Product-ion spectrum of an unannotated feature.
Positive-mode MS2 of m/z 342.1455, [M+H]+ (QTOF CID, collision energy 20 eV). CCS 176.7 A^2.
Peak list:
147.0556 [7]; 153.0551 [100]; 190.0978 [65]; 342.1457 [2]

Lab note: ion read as [M+H]+, so M = 342.1455 - 1.0073 = 341.1382 Da.
55 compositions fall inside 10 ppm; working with C18H19N3O4 (+2.0 ppm; RDBE 11).
My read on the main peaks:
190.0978 C10H12N3O+, loss of C8H8O3
153.0551 C8H9O3+, loss of C10H11N3O
147.0556 C8H7N2O+, loss of C10H13NO3
Substructures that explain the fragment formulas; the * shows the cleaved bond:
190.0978 *N(C)Cc1nc2ccccc2c(=O)[nH]1
153.0551 *C(C)c1cc(C)c(C(=O)O)o1
147.0556 *c1nc2ccccc2c(=O)[nH]1
Answer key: 3-methyl-5-(1-{methyl[(4-oxo-3,4-dihydroquinazolin-2-yl)methyl]amino}ethyl)furan-2-carboxylic acid (C18H19N3O4); SMILES Cc1cc(C(C)N(C)Cc2nc3ccccc3c(=O)[nH]2)oc1C(=O)O
